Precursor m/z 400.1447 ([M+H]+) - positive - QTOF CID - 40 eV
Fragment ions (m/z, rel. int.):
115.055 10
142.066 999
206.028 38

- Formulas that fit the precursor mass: C19H21N5O3S (+2.3 ppm), C25H22NO2P (-3.5 ppm), C18H24Cl2FN5 (-4.6 ppm); 131 CHNOPSFCl formulas within 10 ppm
- MolecularFormula: C19H21N5O3S
- Groups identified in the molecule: lactam, sulfonamide, benzene ring, pyridine, pyrazole
- Compound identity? N-[1-(1-methyl-1H-pyrazol-5-yl)-2-oxopiperidin-3-yl]-1-(quinolin-8-yl)methanesulfonamide
- SMILES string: Cn1nccc1N1CCCC(NS(=O)(=O)Cc2cccc3cccnc23)C1=O
